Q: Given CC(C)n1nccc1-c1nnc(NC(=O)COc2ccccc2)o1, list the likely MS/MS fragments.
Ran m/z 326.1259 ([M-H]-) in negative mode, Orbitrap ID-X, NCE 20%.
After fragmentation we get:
pic 93.0339 / 5, pic 149.0824 / 10, pic 175.0505 / 31, pic 177.0772 / 3,
pic 192.0880 / 4, pic 193.0715 / 3, pic 233.0907 / 4, pic 326.1250 / 100
